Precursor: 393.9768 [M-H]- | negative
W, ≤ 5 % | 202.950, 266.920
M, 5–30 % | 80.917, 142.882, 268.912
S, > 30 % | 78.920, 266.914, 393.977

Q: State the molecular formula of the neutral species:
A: C13H15BrFNO5S
Q: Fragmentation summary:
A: 266.914 C7H5BrFO3S-; 78.920 Br-
Q: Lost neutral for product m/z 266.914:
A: C6H9NO2
Q: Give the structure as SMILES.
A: COc1ccc(Br)c(S(=O)(=O)N2C(C)CCC2C(=O)O)c1F
Q: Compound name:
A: (2S,5S)-1-(6-bromo-2-fluoro-3-methoxybenzenesulfonyl)-5-methylpyrrolidine-2-carboxylic acid
Q: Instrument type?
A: Bruker timsTOF Pro 2
Q: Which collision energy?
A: 20/40/60 eV combined
Q: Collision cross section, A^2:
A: 170.7
